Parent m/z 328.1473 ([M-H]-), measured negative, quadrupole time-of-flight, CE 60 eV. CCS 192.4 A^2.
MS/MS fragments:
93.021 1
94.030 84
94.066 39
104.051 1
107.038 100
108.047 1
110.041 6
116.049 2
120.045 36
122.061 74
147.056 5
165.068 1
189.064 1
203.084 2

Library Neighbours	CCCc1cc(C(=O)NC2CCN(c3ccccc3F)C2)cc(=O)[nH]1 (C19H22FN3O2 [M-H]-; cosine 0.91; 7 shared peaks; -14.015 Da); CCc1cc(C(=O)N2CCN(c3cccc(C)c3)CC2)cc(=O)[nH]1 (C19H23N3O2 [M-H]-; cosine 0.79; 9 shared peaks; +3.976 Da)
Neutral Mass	329.1540
Candidate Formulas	C12H28ClN3O3S (+1.8 ppm), C18H20FN3O2 (+1.9 ppm), C9H24ClN7O4 (-9.9 ppm); 41 CHNOPSFCl formulas within 10 ppm
Formula	C18H20FN3O2
Fragments	122.061 C7H8NO-, 120.045 C7H6NO-, 107.038 C6H5NO-, 94.066 C6H8N-, 94.030 C5H4NO-
Groups	amide, aniline nitrogen, benzene ring, pyridine, pyrrolidine, aryl fluoride
Smiles	CCc1cc(C(=O)NC2CCN(c3ccccc3F)C2)cc(=O)[nH]1
